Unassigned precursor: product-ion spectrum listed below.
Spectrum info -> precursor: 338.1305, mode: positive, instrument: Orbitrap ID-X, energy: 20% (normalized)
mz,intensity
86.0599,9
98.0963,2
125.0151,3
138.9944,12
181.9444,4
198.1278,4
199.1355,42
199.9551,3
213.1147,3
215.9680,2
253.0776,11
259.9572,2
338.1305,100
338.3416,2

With [M+H]+ as the ion type, we get M = 338.1305 - 1.0073 = 337.1232.
Of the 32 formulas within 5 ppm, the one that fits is C21H20ClNO (-0.4 ppm, RDBE 12).
Peak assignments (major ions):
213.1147 C14H15NO+, loss of C7H6Cl
199.1355 C14H17N+, loss of C7H4ClO
198.1278 C14H16N+, loss of C7H5ClO
138.9944 C7H4ClO+, loss of C14H17N
125.0151 C7H6Cl+, loss of C14H15NO; chlorobenzyl
Everything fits O=C(C1=C(N2CCCC2)CCc2ccccc21)c1ccccc1Cl, a C21H20ClNO molecule.
